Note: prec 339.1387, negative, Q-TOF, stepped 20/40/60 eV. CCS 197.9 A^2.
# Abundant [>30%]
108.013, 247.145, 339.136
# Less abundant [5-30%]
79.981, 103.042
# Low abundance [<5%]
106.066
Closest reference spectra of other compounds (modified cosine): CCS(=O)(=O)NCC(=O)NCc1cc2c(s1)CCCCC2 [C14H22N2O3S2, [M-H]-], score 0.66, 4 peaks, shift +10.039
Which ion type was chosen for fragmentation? [M-H]-
From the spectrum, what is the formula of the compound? C16H24N2O4S
Write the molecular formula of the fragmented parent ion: C16H23N2O4S-
Canonical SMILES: O=S(=O)(CC)N1CCC(C(=O)Nc2ccc(COC)cc2)CC1
